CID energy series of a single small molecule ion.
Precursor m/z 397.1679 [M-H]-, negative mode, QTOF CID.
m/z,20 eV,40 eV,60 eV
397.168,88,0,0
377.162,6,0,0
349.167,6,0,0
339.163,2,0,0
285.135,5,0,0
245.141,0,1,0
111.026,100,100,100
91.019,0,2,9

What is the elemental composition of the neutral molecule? C21H23FN4O3. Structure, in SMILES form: Cc1c(C)n(CC2CCCO2)c2ncnc(NC(=O)COc3ccccc3F)c12. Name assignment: N-{5,6-dimethyl-7-[(oxolan-2-yl)methyl]-7H-pyrrolo[2,3-d]pyrimidin-4-yl}-2-(2-fluorophenoxy)acetamide.
